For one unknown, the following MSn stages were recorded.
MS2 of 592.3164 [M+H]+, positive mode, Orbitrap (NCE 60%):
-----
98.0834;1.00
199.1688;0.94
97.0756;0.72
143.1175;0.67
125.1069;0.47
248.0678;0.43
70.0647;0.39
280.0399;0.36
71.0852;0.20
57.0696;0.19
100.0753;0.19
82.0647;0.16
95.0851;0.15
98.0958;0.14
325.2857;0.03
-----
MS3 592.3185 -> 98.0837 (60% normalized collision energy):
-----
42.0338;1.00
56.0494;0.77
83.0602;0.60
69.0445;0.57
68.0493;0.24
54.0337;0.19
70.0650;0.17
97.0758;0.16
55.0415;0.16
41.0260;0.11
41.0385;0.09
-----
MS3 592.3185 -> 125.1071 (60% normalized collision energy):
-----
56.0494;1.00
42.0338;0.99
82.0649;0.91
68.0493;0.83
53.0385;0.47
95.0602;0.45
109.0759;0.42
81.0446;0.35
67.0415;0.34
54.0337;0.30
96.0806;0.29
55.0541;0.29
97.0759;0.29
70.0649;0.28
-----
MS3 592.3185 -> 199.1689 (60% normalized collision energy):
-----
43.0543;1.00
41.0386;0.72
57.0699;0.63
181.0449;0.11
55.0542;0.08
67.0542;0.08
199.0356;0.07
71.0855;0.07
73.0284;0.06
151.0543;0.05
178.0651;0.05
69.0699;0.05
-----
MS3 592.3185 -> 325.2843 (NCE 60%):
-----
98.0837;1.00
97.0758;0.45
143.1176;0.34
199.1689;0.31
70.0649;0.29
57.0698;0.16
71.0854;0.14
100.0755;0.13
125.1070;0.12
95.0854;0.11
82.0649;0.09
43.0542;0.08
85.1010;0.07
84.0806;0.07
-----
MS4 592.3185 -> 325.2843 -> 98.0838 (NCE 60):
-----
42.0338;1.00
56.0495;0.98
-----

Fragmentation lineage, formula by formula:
C32H45F3N3O2S+ -(C27H35F3NO2S)-> C5H10N2+
C32H45F3N3O2S+ -(C25H32F3NO2S)-> C7H13N2+
C32H45F3N3O2S+ -(C20H22F3N3S)-> C12H23O2+
C32H45F3N3O2S+ -(C13H8F3NS)-> C19H37N2O2+ -(C14H27O2)-> C5H10N2+
Question: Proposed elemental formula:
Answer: C32H44F3N3O2S
Question: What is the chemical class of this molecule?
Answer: Organoheterocyclic compounds > Benzothiazines > Phenothiazines
Question: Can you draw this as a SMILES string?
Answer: CCCCCCCCCC(=O)OCCN1CCN(CCCN2c3ccccc3Sc3ccc(C(F)(F)F)cc32)CC1
Question: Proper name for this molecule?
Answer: Fluphenazine decanoate
